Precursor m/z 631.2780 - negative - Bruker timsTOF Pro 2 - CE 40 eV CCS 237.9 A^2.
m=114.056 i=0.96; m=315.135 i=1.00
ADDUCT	[2M-H]-
FORMULA	C17H20N2O4
PRECURSOR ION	C34H39N4O8-
RDBE	9
GROUPS	carboxylic acid, amide, lactam, benzene ring, pyrrolidine
SMILES	O=C(O)C1CCCN1C(=O)Cc1ccc(N2CCCC2=O)cc1
